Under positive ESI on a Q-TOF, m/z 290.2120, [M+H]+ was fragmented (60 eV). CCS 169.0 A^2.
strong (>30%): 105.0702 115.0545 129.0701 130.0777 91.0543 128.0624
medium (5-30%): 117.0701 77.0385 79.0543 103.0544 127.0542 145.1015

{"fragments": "130.0777 C10H10+, 129.0701 C10H9+, 128.0624 C10H8+, 117.0701 C9H9+, 115.0545 C9H7+, 105.0702 C8H9+, 91.0543 C7H7+, 77.0385 C6H5+", "diagnostic_ions": "91.0543 = benzyl/tropylium, 77.0385 = phenyl", "formula": "C18H27NO2", "rdbe": "6", "smiles": "Cc1cccc(C2CC(NCC3(CCO)CCOC3)C2)c1"}
